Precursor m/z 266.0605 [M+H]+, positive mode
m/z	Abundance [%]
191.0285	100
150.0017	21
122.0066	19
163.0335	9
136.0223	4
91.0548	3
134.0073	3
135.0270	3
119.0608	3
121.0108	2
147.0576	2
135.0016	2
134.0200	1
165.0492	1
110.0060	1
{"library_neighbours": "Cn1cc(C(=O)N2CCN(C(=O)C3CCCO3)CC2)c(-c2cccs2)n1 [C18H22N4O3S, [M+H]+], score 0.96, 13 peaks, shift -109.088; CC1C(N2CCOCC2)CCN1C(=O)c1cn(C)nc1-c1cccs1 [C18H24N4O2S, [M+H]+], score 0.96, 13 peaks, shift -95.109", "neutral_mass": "265.0521", "formula": "C11H11N3O3S", "smiles": "Cn1cc(C(=O)NCC(=O)O)c(-c2cccs2)n1", "name": "2-{[1-methyl-3-(thiophen-2-yl)-1H-pyrazol-4-yl]formamido}acetic acid", "instrument": "Bruker timsTOF Pro 2", "collision_energy": "40 eV", "ccs": "220.5"}
